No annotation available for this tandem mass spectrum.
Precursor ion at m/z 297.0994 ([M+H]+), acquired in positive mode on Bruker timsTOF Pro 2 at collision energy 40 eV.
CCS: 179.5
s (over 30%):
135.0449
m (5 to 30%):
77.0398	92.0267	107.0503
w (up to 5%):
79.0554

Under [M+H]+, neutral M equals 297.0994 - 1.0073 = 296.0921 Da.
How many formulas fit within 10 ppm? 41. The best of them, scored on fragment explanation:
C15H12N4O3 +4.0 ppm, 100%
C11H17FO8 +4.7 ppm, 100%
C14H16O7 +8.5 ppm, 100%
C15H12N4O3 and C14H16O7 explain the fragments about equally well. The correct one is C15H12N4O3 (+4.0 ppm, RDBE 12).
Major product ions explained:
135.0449 C8H7O2+, loss of C7H6N4O; methylenedioxybenzyl or methoxybenzoyl
107.0503 C7H7O+, loss of C8H6N4O2
77.0398 C6H5+, loss of C9H8N4O3; phenyl
Substructure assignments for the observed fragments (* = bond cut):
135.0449 *C(=O)c1ccc(OC)cc1
107.0503 *c1ccc(OC)cc1
Everything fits 4-(1H-1,2,3,4-tetrazol-1-yl)phenyl 4-methoxybenzoate, C15H12N4O3, SMILES COc1ccc(C(=O)Oc2ccc(-n3cnnn3)cc2)cc1.
